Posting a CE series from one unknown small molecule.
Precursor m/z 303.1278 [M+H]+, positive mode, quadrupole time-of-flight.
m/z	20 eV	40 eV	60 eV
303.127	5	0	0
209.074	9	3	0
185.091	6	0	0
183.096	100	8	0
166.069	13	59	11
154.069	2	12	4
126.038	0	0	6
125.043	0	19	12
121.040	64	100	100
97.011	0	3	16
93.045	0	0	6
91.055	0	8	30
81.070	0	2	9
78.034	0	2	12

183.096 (C9H15N2S+) dominates at low energy and 121.040 (C6H5N2O+) at high energy.
{"formula": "C15H18N4OS", "smiles": "Cc1nc2c(s1)CCCC2CNC(=O)Nc1cccnc1"}
